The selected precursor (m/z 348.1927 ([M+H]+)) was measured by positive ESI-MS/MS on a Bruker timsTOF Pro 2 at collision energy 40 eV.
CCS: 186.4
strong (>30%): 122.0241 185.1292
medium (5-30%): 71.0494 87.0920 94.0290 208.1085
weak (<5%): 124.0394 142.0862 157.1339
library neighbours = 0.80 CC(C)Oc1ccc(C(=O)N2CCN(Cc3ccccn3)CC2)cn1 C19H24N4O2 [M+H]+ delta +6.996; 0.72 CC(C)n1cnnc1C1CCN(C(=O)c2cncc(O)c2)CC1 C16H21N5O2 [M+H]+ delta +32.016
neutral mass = 347.1845
candidate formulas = C17H30ClNO4 (-2.6 ppm), C18H25N3O4 (+2.6 ppm), C19H26FN3S (+6.6 ppm); 35 CHNOPSFCl formulas within 10 ppm
formula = C18H25N3O4
fragments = 208.1085 C10H14N3O2+, 185.1292 C9H17N2O2+, 157.1339 C8H17N2O+, 122.0241 C6H4NO2+, 94.0290 C5H4NO+, 87.0920 C4H11N2+, 71.0494 C4H7O+
smiles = CC(C)Oc1ccc(C(=O)N2CCN(C(=O)C3CCCO3)CC2)cn1
